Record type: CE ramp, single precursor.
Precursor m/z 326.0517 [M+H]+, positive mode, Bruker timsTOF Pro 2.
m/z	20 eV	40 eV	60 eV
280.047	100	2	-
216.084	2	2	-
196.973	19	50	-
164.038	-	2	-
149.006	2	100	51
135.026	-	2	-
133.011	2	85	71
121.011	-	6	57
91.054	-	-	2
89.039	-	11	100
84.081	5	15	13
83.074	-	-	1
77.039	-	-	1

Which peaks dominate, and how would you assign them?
280.047 C13H14NO2S2+, 196.973 C8H5O2S2+, 133.011 C8H5S+, 84.081 C5H10N+
Formula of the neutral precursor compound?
C14H15NO4S2
Structure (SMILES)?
O=C(O)C1CCCCN1S(=O)(=O)c1csc2ccccc12
Assigned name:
1-(1-benzothiophene-3-sulfonyl)piperidine-2-carboxylic acid
